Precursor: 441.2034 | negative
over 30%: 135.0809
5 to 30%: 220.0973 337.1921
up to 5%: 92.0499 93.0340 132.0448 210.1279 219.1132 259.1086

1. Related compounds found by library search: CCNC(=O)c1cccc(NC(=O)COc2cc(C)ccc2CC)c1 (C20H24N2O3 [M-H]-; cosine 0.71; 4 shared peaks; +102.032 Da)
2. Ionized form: [M+HCOO]-
3. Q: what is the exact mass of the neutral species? 396.2049
4. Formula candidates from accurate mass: C23H28N2O4 (+0.7 ppm), C11H28F4N8OS (+2.3 ppm), C18H28F4N2O3 (+4.0 ppm), C18H37ClN2OS2 (+4.1 ppm), C17H37N2O2PS2 (+4.5 ppm); 34 CHNOPSFCl formulas within 5 ppm
5. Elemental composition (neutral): C23H28N2O4
6. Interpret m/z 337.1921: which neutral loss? C3H4O4
7. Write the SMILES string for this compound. CC(C)c1ccccc1OCC(=O)Nc1ccc(C(=O)NCC2CCCO2)cc1
8. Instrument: Orbitrap ID-X
9. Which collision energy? NCE 60
